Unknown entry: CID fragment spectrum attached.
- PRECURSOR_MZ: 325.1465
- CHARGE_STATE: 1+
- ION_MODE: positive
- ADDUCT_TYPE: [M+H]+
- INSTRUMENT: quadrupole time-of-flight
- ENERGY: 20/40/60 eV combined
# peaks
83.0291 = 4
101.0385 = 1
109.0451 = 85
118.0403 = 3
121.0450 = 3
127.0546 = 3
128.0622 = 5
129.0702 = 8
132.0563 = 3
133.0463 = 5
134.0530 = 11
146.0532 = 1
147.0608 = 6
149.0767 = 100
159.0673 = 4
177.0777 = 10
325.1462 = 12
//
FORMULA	C18H17FN4O
SMILES	CN(C(=O)c1nccn2ccnc12)C(c1ccc(F)cc1)C1CC1
